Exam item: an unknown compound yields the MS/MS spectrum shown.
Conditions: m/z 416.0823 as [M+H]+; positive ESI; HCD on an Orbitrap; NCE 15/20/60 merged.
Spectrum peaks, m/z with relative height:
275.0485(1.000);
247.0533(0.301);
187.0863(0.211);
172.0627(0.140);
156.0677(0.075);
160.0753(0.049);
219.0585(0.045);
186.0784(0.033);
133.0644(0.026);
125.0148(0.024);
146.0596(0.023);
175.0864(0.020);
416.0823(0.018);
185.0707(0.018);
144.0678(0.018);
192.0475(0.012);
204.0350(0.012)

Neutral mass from [M+H]+: 416.0823 - 1.0073 = 415.0750 Da.
Taking C20H18ClN3O3S from the 115 candidates at 5 ppm (-1.7 ppm error, RDBE 13).
Major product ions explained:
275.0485 C13H11N2O3S+, loss of C7H8ClN
247.0533 C12H11N2O2S+, loss of C8H8ClNO
219.0585 C11H11N2OS+, loss of C9H8ClNO2
Substructures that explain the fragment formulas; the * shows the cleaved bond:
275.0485 *C(=O)CSc1nccn(-c2ccc(OC)cc2)c1=O
247.0533 *CSc1nccn(-c2ccc(OC)cc2)c1=O
219.0585 *CSc1nccn(-c2ccc(*)cc2)c1=O
Structure: COc1ccc(-n2ccnc(SCC(=O)NCc3ccccc3Cl)c2=O)cc1 (C20H18ClN3O3S).
